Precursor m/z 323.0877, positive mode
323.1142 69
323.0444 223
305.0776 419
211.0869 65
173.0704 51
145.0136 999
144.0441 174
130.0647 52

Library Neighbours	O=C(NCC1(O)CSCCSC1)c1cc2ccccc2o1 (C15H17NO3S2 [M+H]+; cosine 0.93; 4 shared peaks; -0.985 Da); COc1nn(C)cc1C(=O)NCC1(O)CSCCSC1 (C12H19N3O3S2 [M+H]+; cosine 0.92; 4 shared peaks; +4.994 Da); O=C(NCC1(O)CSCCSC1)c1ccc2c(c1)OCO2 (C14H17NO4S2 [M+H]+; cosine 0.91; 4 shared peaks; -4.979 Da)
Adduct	[M+H]+
Candidate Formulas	C14H20ClFO3S (-0.5 ppm), C15H18N2O2S2 (-1.7 ppm), C12H19O8P (-4.1 ppm); 43 CHNOPSFCl formulas within 5 ppm
Formula	C15H18N2O2S2
Precursor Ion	C15H19N2O2S2+
Name	N-[(6-hydroxy-1,4-dithiepan-6-yl)methyl]-1H-indole-2-carboxamide
Smiles	O=C(NCC1(O)CSCCSC1)c1cc2ccccc2[nH]1
Instrument	Orbitrap ID-X
Collision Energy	NCE 20
